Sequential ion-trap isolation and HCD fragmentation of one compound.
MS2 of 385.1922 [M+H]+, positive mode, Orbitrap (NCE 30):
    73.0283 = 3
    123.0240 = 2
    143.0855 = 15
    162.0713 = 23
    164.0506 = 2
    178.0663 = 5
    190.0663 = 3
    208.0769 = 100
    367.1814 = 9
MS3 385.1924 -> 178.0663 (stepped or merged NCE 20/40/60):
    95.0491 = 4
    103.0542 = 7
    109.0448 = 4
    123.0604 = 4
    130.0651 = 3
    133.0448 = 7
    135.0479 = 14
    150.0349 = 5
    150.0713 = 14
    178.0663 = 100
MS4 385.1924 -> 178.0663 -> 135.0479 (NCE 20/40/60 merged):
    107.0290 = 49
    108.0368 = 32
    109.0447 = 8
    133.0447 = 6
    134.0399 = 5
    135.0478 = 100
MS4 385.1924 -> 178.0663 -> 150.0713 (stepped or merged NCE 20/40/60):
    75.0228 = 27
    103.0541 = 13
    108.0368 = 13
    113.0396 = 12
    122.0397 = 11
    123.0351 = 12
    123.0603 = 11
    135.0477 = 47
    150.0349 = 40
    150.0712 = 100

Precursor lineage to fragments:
C22H26FN2O3+ -(C12H17NO2)-> C10H9FNO+ -(C2H3O)-> C8H6FN+
C22H26FN2O3+ -(C12H17NO2)-> C10H9FNO+ -(CO)-> C9H9FN+
- Molecular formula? C22H25FN2O3
- SMILES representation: O=C(NCC1(C(O)c2ccccc2)CC1)c1cc(F)ccc1N1CCOCC1
